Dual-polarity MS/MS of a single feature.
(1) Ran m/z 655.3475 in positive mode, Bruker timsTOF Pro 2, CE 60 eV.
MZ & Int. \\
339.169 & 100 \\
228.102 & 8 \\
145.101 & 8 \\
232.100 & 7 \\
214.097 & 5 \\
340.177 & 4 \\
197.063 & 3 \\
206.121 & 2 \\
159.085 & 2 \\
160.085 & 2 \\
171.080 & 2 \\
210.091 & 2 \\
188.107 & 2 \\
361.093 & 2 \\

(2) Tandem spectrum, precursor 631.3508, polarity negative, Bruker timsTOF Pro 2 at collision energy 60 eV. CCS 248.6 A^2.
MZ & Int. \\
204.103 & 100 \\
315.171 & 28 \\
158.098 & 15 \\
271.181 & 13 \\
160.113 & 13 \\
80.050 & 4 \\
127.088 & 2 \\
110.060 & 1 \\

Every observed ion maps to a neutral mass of 316.1791 from 655.3475 as [2M+Na]+, 316.1790 from 631.3508 as [2M-H]-.
Formula: C18H24N2O3
Main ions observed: from the [2M+Na]+ precursor, 339.169 C18H24N2NaO3+, 228.102 C14H14NO2+, 145.101 C11H13+
What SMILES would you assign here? C(=O)(NCC1CC1C)N1CCC(c2ccccc2C(=O)O)CC1
